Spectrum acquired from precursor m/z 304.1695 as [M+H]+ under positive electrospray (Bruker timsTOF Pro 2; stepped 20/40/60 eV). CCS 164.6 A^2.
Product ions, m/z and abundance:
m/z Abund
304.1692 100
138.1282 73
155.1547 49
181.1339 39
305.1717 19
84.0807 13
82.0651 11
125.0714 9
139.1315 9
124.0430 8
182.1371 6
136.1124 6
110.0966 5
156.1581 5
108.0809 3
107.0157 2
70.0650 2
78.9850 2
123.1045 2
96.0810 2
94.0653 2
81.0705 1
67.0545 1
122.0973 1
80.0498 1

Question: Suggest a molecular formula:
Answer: C13H25N3O3S
Question: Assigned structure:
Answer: C=C(C)CN1CCC(NC(=O)NCCS(C)(=O)=O)CC1
